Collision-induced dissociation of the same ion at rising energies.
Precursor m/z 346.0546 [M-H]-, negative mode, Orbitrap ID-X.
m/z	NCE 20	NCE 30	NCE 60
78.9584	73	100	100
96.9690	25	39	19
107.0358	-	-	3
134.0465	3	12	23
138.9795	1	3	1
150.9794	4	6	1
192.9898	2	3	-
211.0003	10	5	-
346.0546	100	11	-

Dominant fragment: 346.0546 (C10H13N5O7P-) at low energy, 78.9584 (O3P-) at high energy.
Q: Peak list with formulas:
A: 96.9690 H2O4P-; 78.9584 O3P-
Q: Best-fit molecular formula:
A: C10H14N5O7P
Q: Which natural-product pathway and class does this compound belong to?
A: Carbohydrates / Nucleosides
Q: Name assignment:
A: 5'-adenylic acid
Q: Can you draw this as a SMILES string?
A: Nc1ncnc2c1ncn2C1OC(COP(=O)(O)O)C(O)C1O
Q: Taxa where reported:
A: Homo sapiens, Caenorhabditis elegans and 2 more
